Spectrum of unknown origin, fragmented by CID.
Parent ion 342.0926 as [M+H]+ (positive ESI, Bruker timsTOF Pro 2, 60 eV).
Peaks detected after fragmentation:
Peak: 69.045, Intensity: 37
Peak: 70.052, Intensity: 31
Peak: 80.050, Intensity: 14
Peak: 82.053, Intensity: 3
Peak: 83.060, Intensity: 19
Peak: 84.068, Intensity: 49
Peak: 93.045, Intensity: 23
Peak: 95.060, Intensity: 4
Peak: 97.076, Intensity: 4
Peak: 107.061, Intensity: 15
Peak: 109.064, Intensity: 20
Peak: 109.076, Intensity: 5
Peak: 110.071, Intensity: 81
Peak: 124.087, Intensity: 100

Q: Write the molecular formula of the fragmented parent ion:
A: C14H17FN3O4S+
Q: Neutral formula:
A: C14H16FN3O4S
Q: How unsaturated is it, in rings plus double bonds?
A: 8
Q: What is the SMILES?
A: Cc1c(F)cc(S(=O)(=O)Nc2cn(C)nc2CC)cc1C(=O)O
